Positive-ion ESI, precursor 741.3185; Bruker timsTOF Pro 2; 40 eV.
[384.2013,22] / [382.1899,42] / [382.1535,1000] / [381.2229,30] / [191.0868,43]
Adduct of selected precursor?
[2M+Na]+
State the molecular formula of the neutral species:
C19H22FN3O3
Peak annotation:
191.0868 C12H12FO+
Name:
1-{1-[1-(4-fluorophenyl)cyclopropanecarbonyl]azetidin-3-yl}-N-methyl-5-oxopyrrolidine-3-carboxamide
Assigned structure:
CNC(=O)C1CC(=O)N(C2CN(C(=O)C3(c4ccc(F)cc4)CC3)C2)C1
